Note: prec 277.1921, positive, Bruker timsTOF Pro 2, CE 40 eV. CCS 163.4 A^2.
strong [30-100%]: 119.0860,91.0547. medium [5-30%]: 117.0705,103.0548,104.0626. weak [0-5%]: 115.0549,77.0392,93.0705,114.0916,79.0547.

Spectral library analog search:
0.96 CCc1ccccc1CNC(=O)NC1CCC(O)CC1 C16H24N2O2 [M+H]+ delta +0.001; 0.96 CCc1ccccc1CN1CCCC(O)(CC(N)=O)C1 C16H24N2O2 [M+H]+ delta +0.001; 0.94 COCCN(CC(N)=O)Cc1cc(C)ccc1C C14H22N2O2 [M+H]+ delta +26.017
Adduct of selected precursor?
[M+H]+
Molecular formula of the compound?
C16H24N2O2
Interpreted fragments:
119.0860 C9H11+, 117.0705 C9H9+, 115.0549 C9H7+, 104.0626 C8H8+, 103.0548 C8H7+, 91.0547 C7H7+
Indicative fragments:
91.0547 = benzyl/tropylium, 77.0392 = phenyl
Putative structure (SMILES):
N1(Cc2ccccc2CC)CCCC1(COC)C(N)=O
